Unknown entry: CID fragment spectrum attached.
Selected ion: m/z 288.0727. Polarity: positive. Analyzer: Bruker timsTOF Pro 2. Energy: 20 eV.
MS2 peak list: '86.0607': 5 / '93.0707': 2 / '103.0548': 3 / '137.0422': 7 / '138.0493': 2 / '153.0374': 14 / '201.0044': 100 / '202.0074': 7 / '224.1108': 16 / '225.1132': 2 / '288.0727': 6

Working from [M+H]+: M = 288.0727 - 1.0073 = 287.0654 Da.
Candidate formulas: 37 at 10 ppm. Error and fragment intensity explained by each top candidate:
C12H17NO3S2 +1.5 ppm, 94%
C7H9F4N5O3 +4.4 ppm, 84%
C10H14N3O5P -5.9 ppm, 85%
Assigned: C12H17NO3S2; ppm error +1.5; rings + double bonds 5.
Top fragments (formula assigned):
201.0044 C8H9O2S2+, loss of morpholine (C4H9NO)
137.0422 C8H9S+, loss of C4H9NO3S
86.0607 C4H8NO+, loss of C8H10O2S2
The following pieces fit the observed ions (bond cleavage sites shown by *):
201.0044 *S(=O)(=O)c1ccc(C2(C)CC2)s1
137.0422 *c1ccc(C2(C)CC2)s1
86.0607 *N1CCOCC1
Which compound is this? 4-{[5-(1-methylcyclopropyl)thiophen-2-yl]sulfonyl}morpholine, C12H17NO3S2, SMILES c1cc(S(=O)(=O)N2CCOCC2)sc1C1(C)CC1.
